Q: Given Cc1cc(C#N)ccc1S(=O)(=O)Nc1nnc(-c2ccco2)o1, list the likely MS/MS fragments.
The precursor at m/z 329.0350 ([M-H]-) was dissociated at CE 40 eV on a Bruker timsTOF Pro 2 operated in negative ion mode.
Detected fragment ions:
220.019,47;180.013,19;156.056,13;132.046,25;116.051,100
